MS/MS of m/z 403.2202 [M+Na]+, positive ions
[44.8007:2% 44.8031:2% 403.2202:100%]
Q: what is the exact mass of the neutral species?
380.2311
Formula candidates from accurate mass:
C18H34F2N2O2S (+0.2 ppm), C20H32N2O5 (-0.4 ppm), C16H28F4N6 (-0.5 ppm), C20H38ClFOS (-1.6 ppm), C13H29FN8O4 (+3.7 ppm); 21 CHNOPSFCl formulas within 5 ppm
Give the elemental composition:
C20H32N2O5
Ion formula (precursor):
C20H32N2NaO5+
Instrument:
Orbitrap ID-X
Which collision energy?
20% (normalized)
